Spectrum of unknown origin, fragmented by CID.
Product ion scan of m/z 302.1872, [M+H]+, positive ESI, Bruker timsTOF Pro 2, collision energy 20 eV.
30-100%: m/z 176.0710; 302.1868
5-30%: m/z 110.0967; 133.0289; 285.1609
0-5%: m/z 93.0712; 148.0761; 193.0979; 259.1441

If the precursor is [M+H]+, then M = 302.1872 - 1.0073 = 301.1799 Da.
Filtering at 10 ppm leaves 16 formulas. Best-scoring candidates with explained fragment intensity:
C10H23N9S +0.7 ppm, 25%
C14H24FN3O3 -0.8 ppm, 14%
C9H25ClFN7O +2.0 ppm, 15%
C8H25FN7O2P +2.6 ppm, 87%
C17H23N3O2 +3.0 ppm, 99%
Fragment-based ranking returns C17H23N3O2; error = +3.0 ppm, RDBE = 8.
Identify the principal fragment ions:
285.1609 C17H21N2O2+, loss of ammonia (H3N)
193.0979 C10H13N2O2+, loss of C7H11N
176.0710 C10H10NO2+, loss of C7H14N2
133.0289 C8H5O2+, loss of C9H19N3
110.0967 C7H12N+, loss of C10H12N2O2
Verdict: N-{3-aminospiro[3.3]heptan-1-yl}-2,3,4,5-tetrahydro-1,4-benzoxazepine-9-carboxamide, formula C17H23N3O2, SMILES NC1CC(NC(=O)c2cccc3c2OCCNC3)C12CCC2.
